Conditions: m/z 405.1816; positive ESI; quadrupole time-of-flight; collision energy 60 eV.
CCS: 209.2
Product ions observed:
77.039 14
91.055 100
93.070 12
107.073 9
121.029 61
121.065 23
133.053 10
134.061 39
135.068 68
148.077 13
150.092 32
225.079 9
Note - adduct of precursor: [M+H]+
Which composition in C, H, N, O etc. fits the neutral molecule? C24H24N2O4
Notes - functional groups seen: amide, methoxy, benzene ring
Report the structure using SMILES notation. COc1ccc(C)cc1NC(=O)COc1ccccc1C(=O)NCc1ccccc1
